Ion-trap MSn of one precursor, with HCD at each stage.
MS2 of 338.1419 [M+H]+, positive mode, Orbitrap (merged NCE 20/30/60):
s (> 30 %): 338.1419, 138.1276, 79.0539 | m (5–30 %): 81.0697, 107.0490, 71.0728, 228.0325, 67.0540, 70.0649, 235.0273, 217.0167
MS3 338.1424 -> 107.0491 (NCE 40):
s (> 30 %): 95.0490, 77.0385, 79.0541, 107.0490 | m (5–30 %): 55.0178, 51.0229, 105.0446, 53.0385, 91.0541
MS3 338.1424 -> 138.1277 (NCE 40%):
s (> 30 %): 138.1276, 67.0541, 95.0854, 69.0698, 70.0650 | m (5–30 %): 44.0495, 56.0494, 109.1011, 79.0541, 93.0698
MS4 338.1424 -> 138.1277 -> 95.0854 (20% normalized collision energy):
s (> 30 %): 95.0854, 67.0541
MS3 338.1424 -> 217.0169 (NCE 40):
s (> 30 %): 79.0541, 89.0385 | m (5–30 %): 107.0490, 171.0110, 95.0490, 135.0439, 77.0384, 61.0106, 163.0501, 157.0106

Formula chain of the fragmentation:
C17H24NO4S+ -(C10H17NO3S)-> C7H7O+
C17H24NO4S+ -(C8H8O4S)-> C9H16N+ -(C2H5N)-> C7H11+
{"formula": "C17H23NO4S", "smiles": "O=C(O)Cc1cccc(S(=O)(=O)N2CCC(C3CCCC3)C2)c1"}
